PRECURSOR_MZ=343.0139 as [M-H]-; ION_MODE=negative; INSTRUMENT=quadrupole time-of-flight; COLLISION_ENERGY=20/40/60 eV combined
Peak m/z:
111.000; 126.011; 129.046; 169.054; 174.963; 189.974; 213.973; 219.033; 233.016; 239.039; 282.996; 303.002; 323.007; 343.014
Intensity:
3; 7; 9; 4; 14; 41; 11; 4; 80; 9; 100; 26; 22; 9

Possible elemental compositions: C11H12ClF3N2O3S (+0.7 ppm), C9H14ClF5N2S2 (+1.4 ppm), C8H13ClF4N2O4S (-2.6 ppm), C11H15ClFO7P (-4.7 ppm), C14H5FN4O6 (+5.4 ppm); 140 CHNOPSFCl formulas within 10 ppm. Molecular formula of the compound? C11H12ClF3N2O3S. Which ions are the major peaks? 303.002 C11H9ClFN2O3S-; 282.996 C11H8ClN2O3S-; 189.974 C6H5ClNO2S-. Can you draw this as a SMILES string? c1(S(=O)(=O)NCCNC(=O)CC(F)(F)F)cccc(Cl)c1.
